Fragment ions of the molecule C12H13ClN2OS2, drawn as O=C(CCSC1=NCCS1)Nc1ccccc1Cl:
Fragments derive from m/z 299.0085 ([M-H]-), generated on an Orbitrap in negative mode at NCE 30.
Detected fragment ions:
# intense (30-100%)
57.975 / 126.011 / 223.064
# moderate (5-30%)
70.066 / 117.979
